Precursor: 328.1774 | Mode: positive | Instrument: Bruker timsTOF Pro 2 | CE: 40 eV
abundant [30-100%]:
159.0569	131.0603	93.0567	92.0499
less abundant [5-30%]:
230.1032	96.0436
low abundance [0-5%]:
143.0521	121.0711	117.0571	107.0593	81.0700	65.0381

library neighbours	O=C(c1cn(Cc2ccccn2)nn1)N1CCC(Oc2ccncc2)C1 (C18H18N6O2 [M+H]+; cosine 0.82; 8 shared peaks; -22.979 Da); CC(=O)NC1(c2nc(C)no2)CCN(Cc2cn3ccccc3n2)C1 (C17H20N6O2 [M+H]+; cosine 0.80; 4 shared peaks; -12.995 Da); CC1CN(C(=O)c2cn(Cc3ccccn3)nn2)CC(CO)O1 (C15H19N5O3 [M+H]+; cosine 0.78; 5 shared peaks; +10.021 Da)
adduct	[M+H]+
candidate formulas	C14H30FNO2S2 (-0.2 ppm), C9H23ClFN9O (+1.0 ppm), C17H21N5O2 (+1.8 ppm), C12H19F2N9 (-9.2 ppm); 30 CHNOPSFCl formulas within 10 ppm
formula	C17H21N5O2
precursor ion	C17H22N5O2+
smiles	CC1(C2CC2)COCCN1C(=O)c1cn(Cc2ccccn2)nn1
